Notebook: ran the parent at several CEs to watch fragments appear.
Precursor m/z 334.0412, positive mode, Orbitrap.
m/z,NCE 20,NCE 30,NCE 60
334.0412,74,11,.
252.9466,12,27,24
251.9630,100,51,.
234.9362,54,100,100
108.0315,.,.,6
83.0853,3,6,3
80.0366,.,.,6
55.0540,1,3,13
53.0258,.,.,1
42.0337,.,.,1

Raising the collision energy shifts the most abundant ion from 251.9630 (C5H7IN3O+) to 234.9362 (C5H4IN2O+).
Adduct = [M+H]+
Fragments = 251.9630 C5H7IN3O+; 234.9362 C5H4IN2O+; 55.0540 C4H7+
Formula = C11H16IN3O
Name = N-cyclohexyl-4-iodo-1-methyl-1H-pyrazole-3-carboxamide
Smiles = Cn1cc(I)c(C(=O)NC2CCCCC2)n1
